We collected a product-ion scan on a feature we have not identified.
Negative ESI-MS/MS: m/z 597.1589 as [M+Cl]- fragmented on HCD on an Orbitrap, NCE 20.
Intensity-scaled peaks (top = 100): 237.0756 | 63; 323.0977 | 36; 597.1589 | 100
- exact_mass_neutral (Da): 562.1898
- Elemental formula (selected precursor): C24H34ClO15-
- Assign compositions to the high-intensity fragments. 323.0977 C12H19O10-; 237.0756 C12H13O5-
- The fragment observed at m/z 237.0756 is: C12H13O5-
- What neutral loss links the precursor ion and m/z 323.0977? C12H15ClO5
- Best-fit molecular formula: C24H34O15
- Degree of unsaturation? 8
- What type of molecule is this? Cinnamic acids and derivatives
- Functional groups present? ester, alcohol, methoxy, glycoside, benzene ring
- Proposed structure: COc1cc(C=CC(=O)OC2C(O)C(CO)OC2(CO)OC2OC(CO)C(O)C(O)C2O)cc(OC)c1OC
- Compound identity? Glomeratose A
